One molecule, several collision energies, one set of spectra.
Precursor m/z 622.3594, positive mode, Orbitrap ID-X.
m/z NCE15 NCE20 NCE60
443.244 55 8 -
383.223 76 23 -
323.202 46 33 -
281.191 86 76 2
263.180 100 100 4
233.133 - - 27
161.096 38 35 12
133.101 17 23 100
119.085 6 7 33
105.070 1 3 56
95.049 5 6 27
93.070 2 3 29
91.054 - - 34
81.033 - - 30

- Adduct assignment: [M+NH4]+
- Which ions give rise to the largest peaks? 443.244 C26H35O6+; 383.223 C24H31O4+; 161.096 C11H13O+; 133.101 C10H13+; 119.085 C9H11+; 105.070 C8H9+; 95.049 C6H7O+; 93.070 C7H9+
- State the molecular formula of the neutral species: C33H48O10
- Predicted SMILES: C=C1C(OC(C)=O)CCC2(C)C(OC(C)=O)C(OC(C)=O)C3=C(C)CC(OC(=O)C(C)CC)C(C(OC(C)=O)C12)C3(C)C
- In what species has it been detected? Taxus wallichiana
